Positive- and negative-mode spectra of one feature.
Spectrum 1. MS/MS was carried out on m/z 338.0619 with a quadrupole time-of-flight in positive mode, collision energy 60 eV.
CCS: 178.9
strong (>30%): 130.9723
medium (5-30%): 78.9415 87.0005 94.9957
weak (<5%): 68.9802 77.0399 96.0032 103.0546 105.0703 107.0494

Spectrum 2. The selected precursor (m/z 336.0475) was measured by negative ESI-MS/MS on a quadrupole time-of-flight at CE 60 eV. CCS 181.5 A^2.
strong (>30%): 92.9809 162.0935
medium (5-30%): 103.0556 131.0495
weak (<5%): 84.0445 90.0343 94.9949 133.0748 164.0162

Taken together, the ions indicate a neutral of 337.0546 from 338.0619 as [M+H]+; 337.0548 from 336.0475 as [M-H]-.
Predicted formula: C16H16ClNO3S. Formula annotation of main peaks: from the [M-H]- precursor, 162.0935 C10H12NO-; 131.0495 C9H7O-; 103.0556 C8H7-; 92.9809 C5HS-. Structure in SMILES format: CN(Cc1ccc(Cl)s1)C(=O)CCc1ccc(C(=O)O)cc1.
